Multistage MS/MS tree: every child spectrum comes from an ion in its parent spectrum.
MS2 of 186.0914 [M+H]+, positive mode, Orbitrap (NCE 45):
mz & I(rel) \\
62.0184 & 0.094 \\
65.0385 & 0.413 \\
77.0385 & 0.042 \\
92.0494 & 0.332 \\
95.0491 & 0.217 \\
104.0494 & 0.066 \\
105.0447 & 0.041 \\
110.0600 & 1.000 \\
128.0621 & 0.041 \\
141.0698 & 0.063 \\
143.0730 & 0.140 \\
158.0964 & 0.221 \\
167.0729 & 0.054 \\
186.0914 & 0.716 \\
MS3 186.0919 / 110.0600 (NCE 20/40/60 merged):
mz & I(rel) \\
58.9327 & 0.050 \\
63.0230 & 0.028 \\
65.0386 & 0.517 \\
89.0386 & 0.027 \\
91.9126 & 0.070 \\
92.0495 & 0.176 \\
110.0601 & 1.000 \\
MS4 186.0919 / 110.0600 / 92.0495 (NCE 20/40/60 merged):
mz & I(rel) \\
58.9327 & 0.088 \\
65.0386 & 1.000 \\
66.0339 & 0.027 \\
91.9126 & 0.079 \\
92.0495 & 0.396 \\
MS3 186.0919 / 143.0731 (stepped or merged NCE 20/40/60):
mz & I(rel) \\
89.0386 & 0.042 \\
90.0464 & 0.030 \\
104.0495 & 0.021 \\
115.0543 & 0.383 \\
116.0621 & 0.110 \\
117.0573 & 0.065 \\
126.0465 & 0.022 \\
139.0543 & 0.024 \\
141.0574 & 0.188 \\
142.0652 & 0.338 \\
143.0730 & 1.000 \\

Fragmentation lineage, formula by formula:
C12H12NO+, minus C6H4 gives C6H8NO+, minus H2O gives C6H6N+
C12H12NO+, minus C2H3O gives C10H9N+
- Molecular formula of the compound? C12H11NO
- Best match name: Pirfenidone
- What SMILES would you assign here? c1c(C)ccc(=O)n1-c1ccccc1
